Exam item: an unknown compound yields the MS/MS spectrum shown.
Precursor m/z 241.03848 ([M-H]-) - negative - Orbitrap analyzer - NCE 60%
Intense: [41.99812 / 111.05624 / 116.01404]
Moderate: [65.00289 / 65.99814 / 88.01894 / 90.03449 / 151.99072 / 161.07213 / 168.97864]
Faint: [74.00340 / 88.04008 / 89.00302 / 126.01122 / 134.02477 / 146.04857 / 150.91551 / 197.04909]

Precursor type [M-H]-; M(neutral) = 241.03848 + 1.0073 = 242.0458 Da.
A 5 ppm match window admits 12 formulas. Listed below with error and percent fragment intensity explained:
C10H11ClN2O3 -0.3 ppm, 97%
C9H11N2O4P +0.5 ppm, 97%
C6H9F3N4OS +3.5 ppm, 86%
C6H12FN2O5P -4.3 ppm, 80%
The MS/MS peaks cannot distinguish C10H11ClN2O3 from C9H11N2O4P. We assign C10H11ClN2O3 (-0.3 ppm error, RDBE 6).
Proposed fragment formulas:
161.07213 C9H9N2O-, loss of CHClO2
151.99072 C7H3ClNO-, loss of C3H7NO2
126.01122 C6H5ClN-, loss of C4H5NO3
116.01404 C7H2NO-, loss of C3H8ClNO2
90.03449 C6H4N-, loss of C4H6ClNO3
88.01894 C6H2N-, loss of C4H8ClNO3
41.99812 CNO-, loss of C9H10ClNO2; cyanate
Observed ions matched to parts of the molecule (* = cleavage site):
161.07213 *c1ccc(NC(=O)N(C)C)cc1*
126.01122 *Nc1ccc(*)c(Cl)c1
Result: 2-chloro-4-[(dimethylcarbamoyl)amino]benzoic acid | C10H11ClN2O3 | CN(C)C(=O)Nc1ccc(C(=O)O)c(Cl)c1
